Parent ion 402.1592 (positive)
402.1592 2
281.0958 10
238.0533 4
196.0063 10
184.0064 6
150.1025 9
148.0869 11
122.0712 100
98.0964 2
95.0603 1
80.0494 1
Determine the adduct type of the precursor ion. [M+H]+. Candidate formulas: C19H23N5O3S (-0.6 ppm), C15H27F3N3O2PS (+1.4 ppm), C18H27NO7S (+2.7 ppm), C13H29Cl2N7OS (-3.0 ppm), C16H30ClFNO5P (-3.7 ppm); 58 CHNOPSFCl formulas within 5 ppm. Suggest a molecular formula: C19H23N5O3S. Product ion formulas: 281.0958 C13H17N2O3S+, 196.0063 C8H6NO3S+, 150.1025 C8H12N3+, 148.0869 C8H10N3+, 122.0712 C6H8N3+. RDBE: 11. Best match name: Ipsapirone. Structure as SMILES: O=C1c2ccccc2S(=O)(=O)N1CCCCN1CCN(c2ncccn2)CC1. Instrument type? Orbitrap ID-X. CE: 45% (normalized).
